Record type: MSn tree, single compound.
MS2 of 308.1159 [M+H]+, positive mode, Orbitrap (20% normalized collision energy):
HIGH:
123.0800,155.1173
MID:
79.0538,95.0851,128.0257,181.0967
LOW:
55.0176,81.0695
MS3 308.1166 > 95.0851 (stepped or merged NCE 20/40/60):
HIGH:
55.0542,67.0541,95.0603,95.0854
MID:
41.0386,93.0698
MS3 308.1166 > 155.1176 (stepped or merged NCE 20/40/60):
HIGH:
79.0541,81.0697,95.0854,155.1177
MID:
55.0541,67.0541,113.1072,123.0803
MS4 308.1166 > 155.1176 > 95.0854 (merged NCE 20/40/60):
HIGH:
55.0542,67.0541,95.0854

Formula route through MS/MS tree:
C15H19ClN3O2+ -(C8H8ClN3O2)-> C7H11+
C15H19ClN3O2+ -(C7H4ClNO)-> C8H15N2O+ -(CH4N2O)-> C7H11+
FORMULA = C15H18ClN3O2
CLASS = Benzenoids > Benzene and substituted derivatives > N-phenylureas
NAME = 2-(bicyclo[4.1.0]hept-7-ylcarbonyl)-N-(4-chlorophenyl)hydrazinecarboxamide
SMILES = O=C(NNC(=O)C1C2CCCCC21)Nc1ccc(Cl)cc1
